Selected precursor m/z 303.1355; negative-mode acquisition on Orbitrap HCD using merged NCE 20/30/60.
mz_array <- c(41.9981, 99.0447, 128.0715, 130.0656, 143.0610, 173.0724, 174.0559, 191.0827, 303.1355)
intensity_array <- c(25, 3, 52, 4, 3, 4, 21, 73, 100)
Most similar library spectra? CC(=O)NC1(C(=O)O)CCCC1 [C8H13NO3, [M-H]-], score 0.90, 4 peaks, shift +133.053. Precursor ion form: [M-H]-. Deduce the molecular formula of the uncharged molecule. C16H20N2O4. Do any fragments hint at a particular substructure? 41.9981 = cyanate. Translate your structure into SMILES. Cc1cccc(C(=O)NCC(=O)NCC2(C(=O)O)CCC2)c1.
